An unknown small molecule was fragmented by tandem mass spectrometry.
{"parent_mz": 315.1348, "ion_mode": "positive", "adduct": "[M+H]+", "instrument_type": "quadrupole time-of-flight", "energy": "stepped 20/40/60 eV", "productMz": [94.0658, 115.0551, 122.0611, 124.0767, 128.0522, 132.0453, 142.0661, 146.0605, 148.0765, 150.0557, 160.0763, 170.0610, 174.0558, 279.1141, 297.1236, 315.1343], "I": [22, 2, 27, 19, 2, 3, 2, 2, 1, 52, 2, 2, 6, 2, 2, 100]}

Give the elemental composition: C17H18N2O4
Structure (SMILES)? Cc1nc(C2CC2)oc1C(=O)Nc1cccc(CCC(=O)O)c1
Identify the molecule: 3-[3-(2-cyclopropyl-4-methyl-1,3-oxazole-5-amido)phenyl]propanoic acid
